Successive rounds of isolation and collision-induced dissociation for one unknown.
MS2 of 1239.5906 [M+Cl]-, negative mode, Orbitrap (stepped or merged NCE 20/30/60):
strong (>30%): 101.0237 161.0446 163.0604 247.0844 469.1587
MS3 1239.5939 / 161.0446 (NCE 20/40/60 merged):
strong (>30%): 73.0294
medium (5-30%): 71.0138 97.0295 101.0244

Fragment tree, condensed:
C59H96ClO25-, minus C53H87ClO20 gives C6H9O5-
Give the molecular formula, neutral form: C59H96O25. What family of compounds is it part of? Lipids and lipid-like molecules > Prenol lipids. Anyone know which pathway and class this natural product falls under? Terpenoids / Triterpenoids. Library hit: Hederasaponin B. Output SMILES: CC1OC(OC2C(CO)OC(OCC3OC(OC(=O)C45CCC(C)(C)CC4C4=CCC6C7(C)CCC(OC8OCC(O)C(O)C8OC8OC(C)C(O)C(O)C8O)C(C)(C)C7CCC6(C)C4(C)CC5)C(O)C(O)C3O)C(O)C2O)C(O)C(O)C1O. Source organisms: Hedera helix, Eleutherococcus senticosus, Anemone flaccida and others.
